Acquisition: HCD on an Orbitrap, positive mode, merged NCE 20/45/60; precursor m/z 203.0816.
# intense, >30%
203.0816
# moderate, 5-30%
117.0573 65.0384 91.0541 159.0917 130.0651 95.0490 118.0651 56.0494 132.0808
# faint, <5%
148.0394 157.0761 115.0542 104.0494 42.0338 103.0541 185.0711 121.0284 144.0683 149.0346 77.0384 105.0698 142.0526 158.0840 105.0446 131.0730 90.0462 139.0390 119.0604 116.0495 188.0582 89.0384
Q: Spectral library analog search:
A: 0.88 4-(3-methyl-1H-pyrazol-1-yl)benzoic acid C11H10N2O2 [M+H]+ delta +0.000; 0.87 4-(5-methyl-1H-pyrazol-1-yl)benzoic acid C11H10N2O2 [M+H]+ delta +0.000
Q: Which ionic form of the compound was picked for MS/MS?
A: [M+H]+
Q: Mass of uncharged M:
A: 202.0742
Q: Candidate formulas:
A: C11H10N2O2 (+0.5 ppm), C8H14ClF3 (+3.5 ppm), C6H13F3N2S (-4.1 ppm), C6H11ClN6 (+4.7 ppm)
Q: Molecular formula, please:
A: C11H10N2O2
Q: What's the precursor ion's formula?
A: C11H11N2O2+
Q: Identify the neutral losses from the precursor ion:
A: CO2 (carbon dioxide) to 159.0917, CH2O2 (formic acid (or H2O + CO)) to 157.0761
Q: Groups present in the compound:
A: carboxylic acid; benzene ring; pyrazole
Q: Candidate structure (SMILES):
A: Cc1cnn(-c2ccc(C(=O)O)cc2)c1
